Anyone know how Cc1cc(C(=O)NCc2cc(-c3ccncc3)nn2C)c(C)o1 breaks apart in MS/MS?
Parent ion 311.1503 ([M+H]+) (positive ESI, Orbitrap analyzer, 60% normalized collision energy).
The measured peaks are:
117.057 | 31
123.044 | 28
160.087 | 129
172.087 | 1000
173.082 | 24
173.095 | 142
187.098 | 80
189.113 | 89
215.093 | 272
311.150 | 216
